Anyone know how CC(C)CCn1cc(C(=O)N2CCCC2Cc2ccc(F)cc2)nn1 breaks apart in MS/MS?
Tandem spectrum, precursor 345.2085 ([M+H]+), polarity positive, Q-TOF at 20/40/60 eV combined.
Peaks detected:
m/z 140.108 intensité 100; m/z 345.209 intensité 79 [C19H26FN4O+]; m/z 202.104 intensité 59; m/z 109.045 intensité 56 [C7H6F+]; m/z 206.099 intensité 40 [C12H13FNO+]; m/z 317.204 intensité 37; m/z 178.104 intensité 35 [C11H13FN+]; m/z 299.193 intensité 34
Ion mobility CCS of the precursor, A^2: 182.7
